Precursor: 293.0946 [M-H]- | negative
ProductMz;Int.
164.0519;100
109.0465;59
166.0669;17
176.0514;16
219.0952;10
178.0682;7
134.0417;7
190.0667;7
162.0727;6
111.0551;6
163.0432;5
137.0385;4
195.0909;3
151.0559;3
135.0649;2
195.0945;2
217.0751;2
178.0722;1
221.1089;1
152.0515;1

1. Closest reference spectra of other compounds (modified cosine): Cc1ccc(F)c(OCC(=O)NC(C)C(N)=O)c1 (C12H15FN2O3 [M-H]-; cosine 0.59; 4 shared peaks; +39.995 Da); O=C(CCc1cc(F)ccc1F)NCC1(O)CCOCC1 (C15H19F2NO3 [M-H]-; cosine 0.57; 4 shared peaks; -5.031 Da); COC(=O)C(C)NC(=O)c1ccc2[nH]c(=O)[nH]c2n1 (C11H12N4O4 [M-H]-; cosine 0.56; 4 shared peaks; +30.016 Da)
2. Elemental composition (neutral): C14H15FN2O4
3. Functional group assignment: carboxylic acid; amide; benzene ring; piperazine; aryl fluoride
4. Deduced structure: Cc1cc(C(=O)N2CCN(C(=O)C(=O)O)CC2)ccc1F
5. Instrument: Bruker timsTOF Pro 2
6. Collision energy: 40 eV
7. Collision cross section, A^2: 175.4
